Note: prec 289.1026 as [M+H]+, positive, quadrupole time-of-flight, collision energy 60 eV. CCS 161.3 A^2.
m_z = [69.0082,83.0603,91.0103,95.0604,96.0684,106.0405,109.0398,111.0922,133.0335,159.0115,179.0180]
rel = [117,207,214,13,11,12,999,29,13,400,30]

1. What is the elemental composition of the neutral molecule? C10H11F3N6O
2. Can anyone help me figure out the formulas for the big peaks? 179.0180 C4H2F3N4O+, 159.0115 C4HF2N4O+, 109.0398 C5H5N2O+, 83.0603 C4H7N2+
3. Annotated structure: CCn1nc(C)cc1C(=O)Nc1nnc(C(F)(F)F)[nH]1
